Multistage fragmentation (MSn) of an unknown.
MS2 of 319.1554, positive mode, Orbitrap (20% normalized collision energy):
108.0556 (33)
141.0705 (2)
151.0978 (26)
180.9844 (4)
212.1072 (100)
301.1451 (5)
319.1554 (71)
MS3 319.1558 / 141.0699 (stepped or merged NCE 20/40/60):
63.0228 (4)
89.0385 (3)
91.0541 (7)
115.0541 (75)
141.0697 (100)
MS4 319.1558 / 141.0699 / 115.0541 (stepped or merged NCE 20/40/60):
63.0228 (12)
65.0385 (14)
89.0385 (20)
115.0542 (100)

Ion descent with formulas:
C19H19N4O+, minus C8H10N4O gives C11H9+, minus C2H2 gives C9H7+
adduct	[M+H]+
formula	C19H18N4O
smiles	O=C(Cc1cccc2ccccc12)NCCn1ccn2nccc12
